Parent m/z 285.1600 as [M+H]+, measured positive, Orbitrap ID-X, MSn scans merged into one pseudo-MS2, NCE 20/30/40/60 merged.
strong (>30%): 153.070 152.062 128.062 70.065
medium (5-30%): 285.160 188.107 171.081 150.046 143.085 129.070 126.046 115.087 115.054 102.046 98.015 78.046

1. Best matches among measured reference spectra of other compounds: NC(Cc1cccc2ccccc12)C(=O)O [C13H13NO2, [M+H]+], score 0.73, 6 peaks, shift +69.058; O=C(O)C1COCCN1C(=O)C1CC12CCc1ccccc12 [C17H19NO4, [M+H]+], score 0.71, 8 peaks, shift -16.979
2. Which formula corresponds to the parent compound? C17H20N2O2
3. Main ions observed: 153.070 C12H9+, 152.062 C12H8+, 128.062 C10H8+
4. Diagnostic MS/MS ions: 70.065 = pyrrolinium (proline/pyrrolidine immonium)
5. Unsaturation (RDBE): 9
6. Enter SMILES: C#CCOC1Cc2ccccc2C1NC(=O)C1CCCN1
